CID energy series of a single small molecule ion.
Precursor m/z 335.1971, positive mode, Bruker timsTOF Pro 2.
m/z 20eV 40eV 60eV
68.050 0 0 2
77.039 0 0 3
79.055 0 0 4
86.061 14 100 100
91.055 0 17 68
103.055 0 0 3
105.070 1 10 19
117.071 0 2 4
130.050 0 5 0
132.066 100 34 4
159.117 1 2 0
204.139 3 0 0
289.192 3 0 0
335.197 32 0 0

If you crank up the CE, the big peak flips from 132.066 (C5H10NO3+) to 86.061 (C4H8NO+).
Adduct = [M+H]+
Fragments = 132.066 C5H10NO3+, 105.070 C8H9+, 91.055 C7H7+, 86.061 C4H8NO+
Formula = C18H26N2O4
Smiles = CC(C)C(CNC(=O)N1CCOC(C(=O)O)C1)Cc1ccccc1
